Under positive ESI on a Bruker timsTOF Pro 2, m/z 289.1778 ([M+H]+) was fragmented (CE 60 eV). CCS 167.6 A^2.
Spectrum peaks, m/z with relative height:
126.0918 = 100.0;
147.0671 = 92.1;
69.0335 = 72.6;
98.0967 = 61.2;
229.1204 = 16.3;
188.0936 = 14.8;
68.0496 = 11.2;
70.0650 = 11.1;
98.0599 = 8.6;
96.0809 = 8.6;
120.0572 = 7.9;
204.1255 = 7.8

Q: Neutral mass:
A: 288.1699
Q: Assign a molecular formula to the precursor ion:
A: C14H21N6O+
Q: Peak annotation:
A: 147.0671 C7H7N4+, 126.0918 C7H12NO+, 69.0335 C4H5O+
Q: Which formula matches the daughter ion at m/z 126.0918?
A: C7H12NO+
Q: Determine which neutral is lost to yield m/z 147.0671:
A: C7H14N2O
Q: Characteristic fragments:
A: 70.0650 = pyrrolinium (proline/pyrrolidine immonium)
Q: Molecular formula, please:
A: C14H20N6O
Q: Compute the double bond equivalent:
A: 8
Q: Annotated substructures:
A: lactam, aniline nitrogen, pyrazole, pyrimidine
Q: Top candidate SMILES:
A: Cc1nc(NC(C)CN2CCCC2=O)c2cnn(C)c2n1
